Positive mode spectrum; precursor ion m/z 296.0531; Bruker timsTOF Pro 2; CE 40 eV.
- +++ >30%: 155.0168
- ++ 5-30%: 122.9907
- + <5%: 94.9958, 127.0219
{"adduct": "[M+H]+", "neutral_mass": "295.0449", "candidate_formulas": "C6H12F3N3O5S (+2.9 ppm), C12H13N3O2S2 (+3.1 ppm), C7H13F3NO6P (+8.7 ppm), C7H11F2N7S2 (-9.2 ppm); 57 CHNOPSFCl formulas within 10 ppm", "formula": "C12H13N3O2S2", "fragments": "155.0168 C7H7O2S+; 122.9907 C6H3OS+; 94.9958 C5H3S+", "smiles": "COC(=O)c1cc(CSc2nnc(C3CC3)[nH]2)cs1"}
